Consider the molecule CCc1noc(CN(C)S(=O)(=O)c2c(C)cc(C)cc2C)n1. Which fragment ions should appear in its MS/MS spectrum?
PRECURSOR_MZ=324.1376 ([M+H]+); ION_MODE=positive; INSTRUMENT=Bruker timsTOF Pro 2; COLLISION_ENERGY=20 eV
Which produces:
dominant at m/z 183.0478, 119.0859.
intermediate at m/z 324.1373, 226.0898, 204.0438, 147.0920.
minor at m/z 176.0492, 140.0824.
